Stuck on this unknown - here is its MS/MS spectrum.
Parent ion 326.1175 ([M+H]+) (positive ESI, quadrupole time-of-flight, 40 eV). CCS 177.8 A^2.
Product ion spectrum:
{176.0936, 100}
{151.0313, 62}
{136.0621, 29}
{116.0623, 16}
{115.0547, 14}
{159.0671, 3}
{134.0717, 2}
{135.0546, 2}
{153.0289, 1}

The [M+H]+ assignment implies a neutral mass of 326.1175 - 1.0073 = 325.1102 Da.
Got 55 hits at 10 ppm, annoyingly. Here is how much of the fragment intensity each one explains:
C15H15N7S -2.3 ppm, 100%
C17H16ClN5 +2.5 ppm, 100%
C16H21Cl2N3 -3.2 ppm, 100%
While C17H16ClN5 and C15H15N7S explain an equal share of the peaks, the assignment goes to C17H16ClN5 (+2.5 ppm, RDBE 12).
Annotated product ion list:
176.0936 C8H10N5+, loss of C9H7Cl
151.0313 C9H8Cl+, loss of C8H9N5
136.0621 C5H6N5+, loss of C12H11Cl; protonated adenine
116.0623 C9H8+, loss of C8H9ClN5
115.0547 C9H7+, loss of C8H10ClN5
These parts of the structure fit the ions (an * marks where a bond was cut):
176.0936 *Nc1ncnc2c1ncn2C1CC1
151.0313 *C1CCc2cc(Cl)ccc21
136.0621 *Nc1ncnc2c1ncn2*
116.0623 *c1ccc2c(c1)CCC2*
Everything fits Clc1ccc2c(c1)CCC2Nc1ncnc2c1ncn2C1CC1, a C17H16ClN5 molecule.
